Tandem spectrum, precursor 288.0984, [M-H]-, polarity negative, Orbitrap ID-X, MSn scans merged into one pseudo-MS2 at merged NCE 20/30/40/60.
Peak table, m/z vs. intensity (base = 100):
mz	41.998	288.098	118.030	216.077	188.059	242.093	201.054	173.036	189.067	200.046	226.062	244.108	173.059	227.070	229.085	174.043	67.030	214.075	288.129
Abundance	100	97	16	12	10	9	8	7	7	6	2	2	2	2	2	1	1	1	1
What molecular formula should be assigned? C14H15N3O4. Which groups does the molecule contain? carboxylic acid; methoxy; benzene ring; pyrrolidine. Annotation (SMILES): COc1cccc(-c2noc(N3CCCC3C(=O)O)n2)c1.
